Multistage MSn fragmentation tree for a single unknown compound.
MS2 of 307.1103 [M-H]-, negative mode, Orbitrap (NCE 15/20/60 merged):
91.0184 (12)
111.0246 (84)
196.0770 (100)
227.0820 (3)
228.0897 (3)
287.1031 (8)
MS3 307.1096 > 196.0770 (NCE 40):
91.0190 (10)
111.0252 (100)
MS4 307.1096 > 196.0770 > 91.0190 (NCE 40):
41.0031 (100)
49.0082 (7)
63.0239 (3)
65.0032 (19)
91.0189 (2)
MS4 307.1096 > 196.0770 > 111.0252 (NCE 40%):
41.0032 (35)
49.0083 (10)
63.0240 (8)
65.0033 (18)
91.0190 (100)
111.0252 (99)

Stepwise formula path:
C15H16FN2O4- -(C2H6FNO3)-> C13H10NO- -(C7H7N)-> C6H3O-
formula	C15H17FN2O4
smiles	c1cc(O)c(C(=O)N(CCC)C2CC(=O)N(C)C2=O)c(F)c1
name	2-fluoro-6-hydroxy-N-(1-methyl-2,5-dioxopyrrolidin-3-yl)-N-propylbenzamide
